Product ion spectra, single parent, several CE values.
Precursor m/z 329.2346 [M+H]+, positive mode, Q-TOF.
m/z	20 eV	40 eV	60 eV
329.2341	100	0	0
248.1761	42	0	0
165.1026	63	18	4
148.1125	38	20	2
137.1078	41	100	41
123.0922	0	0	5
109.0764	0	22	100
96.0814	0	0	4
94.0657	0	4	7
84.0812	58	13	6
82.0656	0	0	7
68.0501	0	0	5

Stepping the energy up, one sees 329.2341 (C19H29N4O+) lose its lead to 109.0764 (C6H9N2+).
Formula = C19H28N4O
Smiles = CCn1nc(C)c(CC(=O)N2CCCCC2c2cccn2C)c1C
